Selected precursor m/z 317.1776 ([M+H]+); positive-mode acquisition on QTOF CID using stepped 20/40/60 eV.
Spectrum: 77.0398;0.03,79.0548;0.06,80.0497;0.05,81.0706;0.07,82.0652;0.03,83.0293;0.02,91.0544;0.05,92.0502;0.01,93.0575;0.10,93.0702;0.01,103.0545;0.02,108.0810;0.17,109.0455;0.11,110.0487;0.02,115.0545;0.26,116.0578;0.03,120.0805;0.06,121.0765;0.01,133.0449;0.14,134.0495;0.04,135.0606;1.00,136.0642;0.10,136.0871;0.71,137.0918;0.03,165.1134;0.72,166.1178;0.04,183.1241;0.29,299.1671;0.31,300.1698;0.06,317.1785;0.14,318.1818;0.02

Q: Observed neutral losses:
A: H2O (water) to 299.1671
Q: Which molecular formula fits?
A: C17H21FN4O
Q: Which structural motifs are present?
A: alcohol, secondary amine, benzene ring, piperidine, aryl fluoride
Q: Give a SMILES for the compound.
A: OC1(Cc2cn(C3CCc4c(F)cccc43)nn2)CCNCC1
